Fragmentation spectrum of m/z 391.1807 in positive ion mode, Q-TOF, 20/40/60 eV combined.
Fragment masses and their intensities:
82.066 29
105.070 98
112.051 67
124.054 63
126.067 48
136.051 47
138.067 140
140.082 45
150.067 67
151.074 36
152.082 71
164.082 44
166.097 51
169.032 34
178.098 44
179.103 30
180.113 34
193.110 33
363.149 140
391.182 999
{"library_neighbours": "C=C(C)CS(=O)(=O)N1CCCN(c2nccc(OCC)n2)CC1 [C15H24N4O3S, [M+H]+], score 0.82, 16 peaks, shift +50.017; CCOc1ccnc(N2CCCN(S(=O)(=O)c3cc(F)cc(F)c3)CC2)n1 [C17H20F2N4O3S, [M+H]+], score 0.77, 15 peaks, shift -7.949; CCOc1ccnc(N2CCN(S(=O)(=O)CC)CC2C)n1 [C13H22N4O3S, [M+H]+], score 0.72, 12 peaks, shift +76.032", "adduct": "[M+H]+", "formula": "C19H26N4O3S", "fragments": "363.149 C17H23N4O3S+; 152.082 C7H10N3O+; 150.067 C7H8N3O+; 138.067 C6H8N3O+; 105.070 C8H9+", "rdbe": "9", "smiles": "CCOc1ccnc(N2CCCN(S(=O)(=O)c3ccc(C)c(C)c3)CC2)n1"}
